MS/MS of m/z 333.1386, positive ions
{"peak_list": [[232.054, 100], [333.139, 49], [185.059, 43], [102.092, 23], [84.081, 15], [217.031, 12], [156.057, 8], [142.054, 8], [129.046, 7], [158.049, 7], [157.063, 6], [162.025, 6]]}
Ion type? [M+H]+. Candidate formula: C16H20N4O2S. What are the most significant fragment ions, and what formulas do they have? 232.054 C11H10N3OS+, 156.057 C9H6N3+, 102.092 C5H12NO+, 84.081 C5H10N+. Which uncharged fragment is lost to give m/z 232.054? C5H11NO. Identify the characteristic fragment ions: 84.081 = tetrahydropyridinium (piperidine type). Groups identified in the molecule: alcohol; urea; thioether; benzene ring; piperidine; pyrazole. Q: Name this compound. 4-hydroxy-N-[4-(methylsulfanyl)-1-phenyl-1H-pyrazol-5-yl]piperidine-1-carboxamide. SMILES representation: CSc1cnn(-c2ccccc2)c1NC(=O)N1CCC(O)CC1. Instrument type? Bruker timsTOF Pro 2. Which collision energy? stepped 20/40/60 eV. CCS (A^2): 176.8.
